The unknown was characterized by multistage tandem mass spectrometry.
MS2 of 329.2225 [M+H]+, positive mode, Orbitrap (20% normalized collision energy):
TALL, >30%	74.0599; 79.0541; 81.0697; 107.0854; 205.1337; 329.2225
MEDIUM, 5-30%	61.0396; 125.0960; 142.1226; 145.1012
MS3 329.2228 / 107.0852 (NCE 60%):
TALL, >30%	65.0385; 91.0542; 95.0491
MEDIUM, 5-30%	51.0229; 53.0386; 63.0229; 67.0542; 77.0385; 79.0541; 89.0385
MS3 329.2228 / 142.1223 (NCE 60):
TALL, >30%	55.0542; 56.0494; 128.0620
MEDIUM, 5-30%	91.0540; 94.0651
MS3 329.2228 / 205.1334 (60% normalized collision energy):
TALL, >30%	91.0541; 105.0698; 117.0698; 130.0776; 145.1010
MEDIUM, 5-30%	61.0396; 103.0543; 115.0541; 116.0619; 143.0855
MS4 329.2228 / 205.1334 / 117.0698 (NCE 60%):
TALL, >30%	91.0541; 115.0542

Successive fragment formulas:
C20H29N2O2+, minus C12H18N2O2 gives C8H11+
C20H29N2O2+, minus C12H13NO gives C8H16NO+
C20H29N2O2+, minus C8H12O gives C12H17N2O+, minus C3H8N2O gives C9H9+
Formula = C20H28N2O2
Smiles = CC1(C)CC(NC(=O)NC2CCOC(C3CC3)C2)c2ccccc21
